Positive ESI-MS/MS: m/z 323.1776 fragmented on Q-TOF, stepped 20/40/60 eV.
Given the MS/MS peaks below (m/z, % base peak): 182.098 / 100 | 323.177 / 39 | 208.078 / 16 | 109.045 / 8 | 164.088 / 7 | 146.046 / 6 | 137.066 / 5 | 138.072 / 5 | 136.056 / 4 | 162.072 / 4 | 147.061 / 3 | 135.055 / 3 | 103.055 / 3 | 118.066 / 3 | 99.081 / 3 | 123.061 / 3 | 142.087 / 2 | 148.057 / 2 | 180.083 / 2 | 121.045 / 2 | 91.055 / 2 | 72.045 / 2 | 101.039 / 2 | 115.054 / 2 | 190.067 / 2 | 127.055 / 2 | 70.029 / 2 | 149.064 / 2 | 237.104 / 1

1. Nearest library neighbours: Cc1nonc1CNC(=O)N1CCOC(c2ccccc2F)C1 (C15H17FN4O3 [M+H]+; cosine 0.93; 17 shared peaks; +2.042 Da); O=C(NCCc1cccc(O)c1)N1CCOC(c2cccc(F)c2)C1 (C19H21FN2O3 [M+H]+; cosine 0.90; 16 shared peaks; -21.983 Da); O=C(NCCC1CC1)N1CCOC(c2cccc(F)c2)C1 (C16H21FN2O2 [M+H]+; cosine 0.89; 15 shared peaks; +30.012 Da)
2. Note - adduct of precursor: [M+H]+
3. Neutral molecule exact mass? 322.1693
4. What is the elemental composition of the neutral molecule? C17H23FN2O3
5. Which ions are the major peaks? 208.078 C11H11FNO2+; 182.098 C10H13FNO+; 109.045 C7H6F+
6. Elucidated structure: O1CCC(CNC(=O)N2CCOC(c3cccc(F)c3)C2)CC1
